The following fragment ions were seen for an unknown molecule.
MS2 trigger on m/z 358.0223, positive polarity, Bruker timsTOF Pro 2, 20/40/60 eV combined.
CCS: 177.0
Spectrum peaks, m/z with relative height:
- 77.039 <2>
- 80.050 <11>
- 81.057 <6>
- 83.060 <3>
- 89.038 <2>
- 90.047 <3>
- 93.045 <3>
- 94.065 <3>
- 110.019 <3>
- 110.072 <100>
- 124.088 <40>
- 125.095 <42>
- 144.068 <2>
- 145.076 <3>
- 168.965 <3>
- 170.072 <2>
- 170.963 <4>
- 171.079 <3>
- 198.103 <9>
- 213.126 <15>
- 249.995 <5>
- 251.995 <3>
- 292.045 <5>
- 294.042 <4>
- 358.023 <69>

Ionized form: [M+H]+
Provide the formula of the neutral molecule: C13H16BrN3O2S
Which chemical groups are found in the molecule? aniline nitrogen, sulfonamide, benzene ring, pyrazole, aryl bromide
Enter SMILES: Cc1cc(Br)ccc1S(=O)(=O)Nc1cc(C(C)C)n[nH]1
Compound: 4-bromo-2-methyl-N-[3-(propan-2-yl)-1H-pyrazol-5-yl]benzene-1-sulfonamide
